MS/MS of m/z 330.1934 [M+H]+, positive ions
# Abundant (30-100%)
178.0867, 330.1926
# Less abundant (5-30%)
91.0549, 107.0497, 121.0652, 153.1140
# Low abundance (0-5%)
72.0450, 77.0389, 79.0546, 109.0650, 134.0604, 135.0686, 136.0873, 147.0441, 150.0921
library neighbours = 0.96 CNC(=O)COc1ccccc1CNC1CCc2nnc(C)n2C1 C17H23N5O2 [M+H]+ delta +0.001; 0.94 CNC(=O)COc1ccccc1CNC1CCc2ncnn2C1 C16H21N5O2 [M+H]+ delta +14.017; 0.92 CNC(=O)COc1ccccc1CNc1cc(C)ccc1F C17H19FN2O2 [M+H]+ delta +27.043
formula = C17H23N5O2
smiles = CNC(=O)COc1ccccc1CNC1CCc2nc(C)nn2C1
name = N-methyl-2-{2-[({2-methyl-5H,6H,7H,8H-[1,2,4]triazolo[1,5-a]pyridin-6-yl}amino)methyl]phenoxy}acetamide
instrument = Bruker timsTOF Pro 2
collision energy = 20/40/60 eV combined
ccs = 171.9
